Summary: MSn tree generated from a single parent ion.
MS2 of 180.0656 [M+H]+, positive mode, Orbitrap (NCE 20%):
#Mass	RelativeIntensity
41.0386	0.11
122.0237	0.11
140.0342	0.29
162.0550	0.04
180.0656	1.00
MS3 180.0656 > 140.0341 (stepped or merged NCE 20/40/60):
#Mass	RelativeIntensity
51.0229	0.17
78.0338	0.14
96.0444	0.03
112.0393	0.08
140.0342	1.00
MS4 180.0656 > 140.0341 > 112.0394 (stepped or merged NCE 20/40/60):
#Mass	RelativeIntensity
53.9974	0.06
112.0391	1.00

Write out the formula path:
C9H10NO3+ -(C3H4)-> C6H6NO3+ -(CO)-> C5H6NO2+
{"formula": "C9H9NO3", "smiles": "O=C(O)c1ccc(=O)n(C2CC2)c1"}
